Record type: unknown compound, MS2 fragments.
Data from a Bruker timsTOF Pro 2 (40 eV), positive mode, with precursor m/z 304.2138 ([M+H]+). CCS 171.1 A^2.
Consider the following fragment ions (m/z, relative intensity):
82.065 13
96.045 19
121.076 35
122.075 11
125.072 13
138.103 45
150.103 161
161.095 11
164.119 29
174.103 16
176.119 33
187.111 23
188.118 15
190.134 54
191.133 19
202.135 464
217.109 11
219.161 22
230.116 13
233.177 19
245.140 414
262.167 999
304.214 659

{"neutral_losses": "C3H6 (propene) to 262.167", "formula": "C16H25N5O", "smiles": "CC(C)c1nccc(N2CCC3C(C2)NC(=O)N3C(C)C)n1", "name": "(3aR,7aS)-1-(propan-2-yl)-5-[2-(propan-2-yl)pyrimidin-4-yl]-octahydro-1H-imidazo[4,5-c]pyridin-2-one"}
